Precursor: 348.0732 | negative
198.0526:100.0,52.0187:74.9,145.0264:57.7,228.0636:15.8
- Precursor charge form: [M+Cl]-
- Formulas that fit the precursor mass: C14H14F3N3O2 (0.0 ppm), C10H20ClN3O6 (-0.8 ppm), C15H18F2NO2P (-1.7 ppm), C9H15ClF3N7 (+2.7 ppm), C9H12FN9O3 (-2.9 ppm); 26 CHNOPSFCl formulas within 5 ppm
- Molecular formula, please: C14H14F3N3O2
- In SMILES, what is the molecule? Cn1c(NCc2cccc(C(F)(F)F)c2)cc(=O)n(C)c1=O
- MS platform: Orbitrap ID-X
- Energy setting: NCE 60%
